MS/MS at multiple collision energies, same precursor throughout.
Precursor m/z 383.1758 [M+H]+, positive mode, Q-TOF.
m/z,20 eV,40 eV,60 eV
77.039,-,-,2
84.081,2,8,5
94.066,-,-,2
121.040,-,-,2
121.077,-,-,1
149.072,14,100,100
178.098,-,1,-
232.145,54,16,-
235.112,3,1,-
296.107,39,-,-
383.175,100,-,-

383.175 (C17H27N4O4S+) is most intense at low collision energy but is overtaken by 149.072 (C8H9N2O+) at high collision energy.
FRAGMENTS: 296.107 C13H18N3O3S+, 232.145 C13H18N3O+, 149.072 C8H9N2O+
FORMULA: C17H26N4O4S
SMILES: O=C(c1[nH]nc2c1CCCC2)N1CCCC(S(=O)(=O)N2CCOCC2)C1
